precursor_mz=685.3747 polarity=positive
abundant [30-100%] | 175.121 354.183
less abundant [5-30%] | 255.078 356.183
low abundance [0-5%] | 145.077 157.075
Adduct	[2M+Na]+
Neutral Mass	331.1930
Formula	C15H29N3O3S
Precursor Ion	C30H58N6NaO6S2+
Smiles	C1CCC(CC(=O)NCCNS(=O)(=O)N2CCCC(C)C2)C1
Name	2-cyclopentyl-N-(2-{[(3-methylpiperidin-1-yl)sulfonyl]amino}ethyl)acetamide
Instrument	Bruker timsTOF Pro 2
Collision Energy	60 eV
Ccs	262.8
